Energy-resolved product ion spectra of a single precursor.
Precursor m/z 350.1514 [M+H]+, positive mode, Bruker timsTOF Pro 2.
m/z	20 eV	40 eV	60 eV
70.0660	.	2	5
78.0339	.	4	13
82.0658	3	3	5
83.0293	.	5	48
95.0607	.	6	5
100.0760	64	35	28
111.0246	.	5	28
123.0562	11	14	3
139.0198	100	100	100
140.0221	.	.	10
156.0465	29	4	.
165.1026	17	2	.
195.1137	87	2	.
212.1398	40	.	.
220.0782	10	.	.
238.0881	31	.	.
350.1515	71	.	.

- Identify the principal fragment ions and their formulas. 238.0881 C12H13FNO3+, 220.0782 C12H11FNO2+, 212.1398 C10H18N3O2+, 165.1026 C9H13N2O+, 156.0465 C7H7FNO2+, 139.0198 C7H4FO2+, 111.0246 C6H4FO+, 100.0760 C5H10NO+
- Top-ranked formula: C17H20FN3O4
- Report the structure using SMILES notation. CC(C)c1noc(C2(NC(=O)c3cccc(F)c3O)CCOCC2)n1
